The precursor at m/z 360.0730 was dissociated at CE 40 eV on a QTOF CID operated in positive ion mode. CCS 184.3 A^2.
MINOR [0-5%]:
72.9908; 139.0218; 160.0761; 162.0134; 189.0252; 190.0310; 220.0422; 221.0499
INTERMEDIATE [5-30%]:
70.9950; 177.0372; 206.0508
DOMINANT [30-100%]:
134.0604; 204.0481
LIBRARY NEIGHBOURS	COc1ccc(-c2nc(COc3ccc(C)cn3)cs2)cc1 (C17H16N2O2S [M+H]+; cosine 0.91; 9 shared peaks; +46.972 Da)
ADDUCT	[M+H]+
NEUTRAL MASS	359.0650
FORMULA	C18H17NO3S2
PRECURSOR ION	C18H18NO3S2+
GROUPS	sulfone, methoxy, benzene ring, thiazole
SMILES	COc1ccc(-c2nc(CS(=O)(=O)c3ccc(C)cc3)cs2)cc1
